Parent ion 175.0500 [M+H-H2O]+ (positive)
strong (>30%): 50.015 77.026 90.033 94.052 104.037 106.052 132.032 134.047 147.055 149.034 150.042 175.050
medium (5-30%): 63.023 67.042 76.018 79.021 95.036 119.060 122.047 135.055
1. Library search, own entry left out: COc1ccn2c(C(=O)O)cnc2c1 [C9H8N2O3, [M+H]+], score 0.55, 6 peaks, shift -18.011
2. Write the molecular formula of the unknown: C9H8N2O3
3. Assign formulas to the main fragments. 150.042 C7H6N2O2+, 149.034 C7H5N2O2+, 147.055 C8H7N2O+, 134.047 C7H6N2O+, 132.032 C7H4N2O+, 119.060 C7H7N2+, 106.052 C6H6N2+, 104.037 C6H4N2+
4. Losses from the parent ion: C2H2 (acetylene) to 149.034; CO (carbon monoxide) to 147.055
5. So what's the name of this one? 7-METHOXYIMIDAZO[1,2-A]PYRIDINE-8-CARBOXYLIC ACID
6. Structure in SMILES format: COc1ccn2ccnc2c1C(=O)O
7. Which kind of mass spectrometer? Orbitrap ID-X, MSn scans merged into one pseudo-MS2
8. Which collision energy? merged NCE 20/40/45/60
